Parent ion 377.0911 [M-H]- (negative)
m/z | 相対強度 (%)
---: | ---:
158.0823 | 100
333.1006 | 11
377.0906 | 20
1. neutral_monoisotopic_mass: 378.0982
2. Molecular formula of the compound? C18H19ClN2O5
3. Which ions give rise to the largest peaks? 333.1006 C17H18ClN2O3-; 158.0823 C7H12NO3-
4. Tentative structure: O=C(O)CN(C(=O)Cc1coc(-c2ccc(Cl)cc2)n1)C1CCOCC1
5. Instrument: Bruker timsTOF Pro 2
6. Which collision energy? 20 eV
7. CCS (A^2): 198.6
